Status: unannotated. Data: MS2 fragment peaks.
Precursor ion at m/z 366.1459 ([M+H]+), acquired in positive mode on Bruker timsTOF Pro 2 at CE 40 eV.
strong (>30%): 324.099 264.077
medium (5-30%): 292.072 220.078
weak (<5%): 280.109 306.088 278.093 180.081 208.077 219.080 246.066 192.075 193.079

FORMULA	C20H19N3O4
NAME	6-{2-[4-(methoxycarbonyl)phenyl]ethenyl}-1-(propan-2-yl)-1H-pyrazolo[3,4-b]pyridine-4-carboxylic acid
SMILES	COC(=O)c1ccc(C=Cc2cc(C(=O)O)c3cnn(C(C)C)c3n2)cc1
